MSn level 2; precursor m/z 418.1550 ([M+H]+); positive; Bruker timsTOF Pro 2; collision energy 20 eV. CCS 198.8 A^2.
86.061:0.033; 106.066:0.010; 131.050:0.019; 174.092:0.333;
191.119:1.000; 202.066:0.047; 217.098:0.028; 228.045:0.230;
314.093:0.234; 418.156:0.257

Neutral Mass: 417.1471
Candidate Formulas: C12H20F5N9S (-1.3 ppm), C19H23N5O4S (+1.6 ppm), C15H23N5O9 (-4.4 ppm), C25H18F3N3 (+5.9 ppm); 157 CHNOPSFCl formulas within 10 ppm
Formula: C19H23N5O4S
Fragments: 191.119 C11H15N2O+, 174.092 C11H12NO+, 86.061 C4H8NO+
Smiles: CN(C)S(=O)(=O)c1ccc(NC(=O)N2CCNC(=O)CC2c2ccccc2)nc1
Name: N-[5-(dimethylsulfamoyl)pyridin-2-yl]-5-oxo-7-phenyl-1,4-diazepane-1-carboxamide
